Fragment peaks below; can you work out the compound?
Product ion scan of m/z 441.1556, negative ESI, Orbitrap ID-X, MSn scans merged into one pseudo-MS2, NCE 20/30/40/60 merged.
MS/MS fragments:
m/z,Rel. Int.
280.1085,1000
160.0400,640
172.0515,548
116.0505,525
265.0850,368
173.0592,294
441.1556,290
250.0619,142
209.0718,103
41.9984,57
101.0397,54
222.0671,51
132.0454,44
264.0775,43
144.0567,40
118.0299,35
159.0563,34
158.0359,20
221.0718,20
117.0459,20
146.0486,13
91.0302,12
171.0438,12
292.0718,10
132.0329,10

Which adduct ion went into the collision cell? [M-H]-. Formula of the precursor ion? C25H21N4O4-. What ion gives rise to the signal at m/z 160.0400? C9H6NO2-. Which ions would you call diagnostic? 41.9984 = cyanate. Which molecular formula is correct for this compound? C25H22N4O4. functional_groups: amide, methoxy, benzene ring, pyrimidine. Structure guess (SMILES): N(C(=O)CNC(=O)c1ccccc1)c1ccc2nc(C)n(-c3ccc(OC)cc3)c(=O)c2c1.
